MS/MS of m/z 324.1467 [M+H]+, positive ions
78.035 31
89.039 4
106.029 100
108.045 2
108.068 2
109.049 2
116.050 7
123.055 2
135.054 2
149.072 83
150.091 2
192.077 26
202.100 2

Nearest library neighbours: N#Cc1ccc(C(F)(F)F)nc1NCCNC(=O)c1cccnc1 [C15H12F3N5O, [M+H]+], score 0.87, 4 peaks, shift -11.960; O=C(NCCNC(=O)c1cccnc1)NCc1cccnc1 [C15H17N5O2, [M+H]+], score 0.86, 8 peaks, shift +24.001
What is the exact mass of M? 323.1382
Formula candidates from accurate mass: C17H17N5O2 (+3.7 ppm), C14H18F5N3 (-8.2 ppm), C10H22FN7S2 (+9.9 ppm); 33 CHNOPSFCl formulas within 10 ppm
Elemental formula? C17H17N5O2
Major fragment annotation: 149.072 C8H9N2O+; 106.029 C6H4NO+; 78.035 C5H4N+
Ring/double-bond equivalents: 12
Best-matching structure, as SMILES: N#Cc1cccc(CNC(=O)NCCNC(=O)c2cccnc2)c1
Instrument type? Bruker timsTOF Pro 2
Which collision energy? 40 eV
CCS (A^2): 173.4
